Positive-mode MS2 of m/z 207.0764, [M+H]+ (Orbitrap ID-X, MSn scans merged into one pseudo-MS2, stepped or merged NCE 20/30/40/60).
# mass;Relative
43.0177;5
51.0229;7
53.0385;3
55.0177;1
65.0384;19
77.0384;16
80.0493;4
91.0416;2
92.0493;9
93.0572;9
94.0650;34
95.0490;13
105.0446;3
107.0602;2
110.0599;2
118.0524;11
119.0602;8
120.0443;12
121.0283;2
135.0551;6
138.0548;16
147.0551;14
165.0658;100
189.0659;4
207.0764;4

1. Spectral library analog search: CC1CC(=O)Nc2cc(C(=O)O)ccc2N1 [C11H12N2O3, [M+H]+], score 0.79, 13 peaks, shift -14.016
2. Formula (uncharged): C10H10N2O3
3. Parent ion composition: C10H11N2O3+
4. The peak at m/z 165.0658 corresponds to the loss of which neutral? C2H2O
5. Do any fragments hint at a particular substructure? 77.0384 = phenyl
6. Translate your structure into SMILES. O=C1CCNc2ccc(C(=O)O)cc2N1
